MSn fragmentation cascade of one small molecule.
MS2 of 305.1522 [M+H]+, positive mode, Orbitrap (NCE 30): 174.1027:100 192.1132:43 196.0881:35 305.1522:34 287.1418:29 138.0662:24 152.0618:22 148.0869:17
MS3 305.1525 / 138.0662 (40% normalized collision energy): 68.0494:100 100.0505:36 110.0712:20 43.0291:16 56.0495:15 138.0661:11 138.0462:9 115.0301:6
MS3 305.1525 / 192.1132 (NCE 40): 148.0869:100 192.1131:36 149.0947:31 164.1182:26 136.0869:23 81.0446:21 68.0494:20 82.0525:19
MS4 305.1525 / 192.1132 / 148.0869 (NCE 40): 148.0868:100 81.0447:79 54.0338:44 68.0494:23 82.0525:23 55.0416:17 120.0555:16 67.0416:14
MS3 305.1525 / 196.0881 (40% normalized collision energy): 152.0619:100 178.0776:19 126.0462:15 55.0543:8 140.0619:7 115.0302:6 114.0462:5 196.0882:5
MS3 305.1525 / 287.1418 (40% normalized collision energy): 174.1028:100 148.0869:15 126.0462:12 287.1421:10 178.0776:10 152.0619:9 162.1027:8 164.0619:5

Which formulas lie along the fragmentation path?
C14H18FN6O+, minus C8H10FN3 gives C6H8N3O+
C14H18FN6O+, minus C4H4FN3 gives C10H14N3O+, minus C2H4O gives C8H10N3+
C14H18FN6O+, minus C5H7N3 gives C9H11FN3O+
C14H18FN6O+, minus H2O gives C14H16FN6+
Formula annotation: C14H17FN6O
Output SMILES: Fc1cnc(NCC2CCC(c3nc(C4CC4)n[nH]3)O2)nc1
